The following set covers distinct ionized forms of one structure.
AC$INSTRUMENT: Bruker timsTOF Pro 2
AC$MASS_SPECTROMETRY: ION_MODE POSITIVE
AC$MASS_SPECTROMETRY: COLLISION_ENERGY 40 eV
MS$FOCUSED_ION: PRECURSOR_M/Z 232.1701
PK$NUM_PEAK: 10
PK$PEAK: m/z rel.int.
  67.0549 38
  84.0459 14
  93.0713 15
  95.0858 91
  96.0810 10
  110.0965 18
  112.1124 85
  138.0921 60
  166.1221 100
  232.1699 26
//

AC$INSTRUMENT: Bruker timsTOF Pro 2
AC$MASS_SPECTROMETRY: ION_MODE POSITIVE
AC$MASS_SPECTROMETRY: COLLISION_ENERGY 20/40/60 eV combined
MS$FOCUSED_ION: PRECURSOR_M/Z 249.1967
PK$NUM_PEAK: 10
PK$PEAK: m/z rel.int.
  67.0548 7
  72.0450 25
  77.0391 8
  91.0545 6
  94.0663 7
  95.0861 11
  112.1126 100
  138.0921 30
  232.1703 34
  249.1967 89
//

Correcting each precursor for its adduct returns 248.1894 from 232.1701 as [M+H-NH3]+, 248.1894 from 249.1967 as [M+H]+.
Q: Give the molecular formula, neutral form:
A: C15H24N2O
Q: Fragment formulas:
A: from the [M+H-NH3]+ precursor, 166.1221 C10H16NO+; 138.0921 C8H12NO+; 112.1124 C7H14N+; 95.0858 C7H11+; 67.0549 C5H7+
Q: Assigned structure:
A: C=CC1CCN(C(=O)C2C3CCC(C3)C2N)CC1
